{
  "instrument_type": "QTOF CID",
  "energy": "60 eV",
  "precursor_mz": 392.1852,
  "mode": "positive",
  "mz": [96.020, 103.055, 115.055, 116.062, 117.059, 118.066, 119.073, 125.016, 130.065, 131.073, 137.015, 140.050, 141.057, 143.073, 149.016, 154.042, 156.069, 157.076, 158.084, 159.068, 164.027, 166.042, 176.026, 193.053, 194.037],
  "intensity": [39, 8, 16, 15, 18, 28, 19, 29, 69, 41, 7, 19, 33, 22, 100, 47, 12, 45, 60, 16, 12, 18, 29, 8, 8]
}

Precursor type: [M+H]+. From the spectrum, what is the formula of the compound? C19H26ClN5O2. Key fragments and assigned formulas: 158.084 C10H10N2+, 157.076 C10H9N2+, 154.042 C8H9ClN+, 149.016 C9H6Cl+, 141.057 C10H7N+, 131.073 C9H9N+, 130.065 C9H8N+, 96.020 C3H2N3O+. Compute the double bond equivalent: 9. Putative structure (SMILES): CC(C)(C)n1cc(C(=O)NCC(c2ccccc2Cl)N2CCOCC2)nn1.
